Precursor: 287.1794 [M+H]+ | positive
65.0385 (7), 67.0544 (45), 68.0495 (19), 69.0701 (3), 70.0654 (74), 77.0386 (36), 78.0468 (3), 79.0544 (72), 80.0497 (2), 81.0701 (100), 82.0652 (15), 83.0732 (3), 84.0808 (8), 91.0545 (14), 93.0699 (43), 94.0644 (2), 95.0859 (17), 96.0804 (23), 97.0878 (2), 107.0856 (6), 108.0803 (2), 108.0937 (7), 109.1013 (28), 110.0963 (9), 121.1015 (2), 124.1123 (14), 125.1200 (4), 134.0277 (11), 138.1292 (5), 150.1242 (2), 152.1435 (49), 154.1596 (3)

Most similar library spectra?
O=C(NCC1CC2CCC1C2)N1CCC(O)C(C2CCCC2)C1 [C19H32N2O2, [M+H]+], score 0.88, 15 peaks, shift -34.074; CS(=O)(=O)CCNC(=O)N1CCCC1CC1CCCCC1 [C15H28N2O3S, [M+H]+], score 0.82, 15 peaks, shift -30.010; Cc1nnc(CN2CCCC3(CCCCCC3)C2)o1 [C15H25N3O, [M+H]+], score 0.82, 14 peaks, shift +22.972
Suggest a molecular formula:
C14H26N2O2S
Best-matching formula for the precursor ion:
C14H27N2O2S+
Give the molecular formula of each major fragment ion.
152.1435 C10H18N+; 81.0701 C6H9+; 79.0544 C6H7+; 70.0654 C4H8N+; 67.0544 C5H7+
Are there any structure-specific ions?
70.0654 = pyrrolinium (proline/pyrrolidine immonium)
Substructures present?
sulfonamide; piperidine; pyrrolidine
Can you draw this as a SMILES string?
O=S(=O)(N1CCCC1)N1CCC2(CCCCC2)CC1
MS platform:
Bruker timsTOF Pro 2
CE:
60 eV
CCS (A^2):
167.0
